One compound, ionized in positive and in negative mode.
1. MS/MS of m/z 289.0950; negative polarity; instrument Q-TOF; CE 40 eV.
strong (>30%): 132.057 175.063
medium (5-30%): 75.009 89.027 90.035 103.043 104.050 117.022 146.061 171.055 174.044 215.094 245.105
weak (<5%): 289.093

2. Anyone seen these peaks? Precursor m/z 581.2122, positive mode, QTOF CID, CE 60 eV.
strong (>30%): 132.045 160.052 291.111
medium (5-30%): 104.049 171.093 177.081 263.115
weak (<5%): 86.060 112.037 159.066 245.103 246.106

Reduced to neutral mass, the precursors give 290.1023 from 289.0950 as [M-H]-, 290.1025 from 581.2122 as [2M+H]+.
Q: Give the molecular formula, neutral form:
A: C13H14N4O4
Q: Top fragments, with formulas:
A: from the [2M+H]+ precursor, 263.115 C12H15N4O3+, 160.052 C8H6N3O+
Q: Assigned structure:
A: Cn1nnc2cc(C(=O)NC3CCOC3C(=O)O)ccc21
Q: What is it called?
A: rac-(2R,3S)-3-(1-methyl-1H-1,2,3-benzotriazole-5-amido)oxolane-2-carboxylic acid
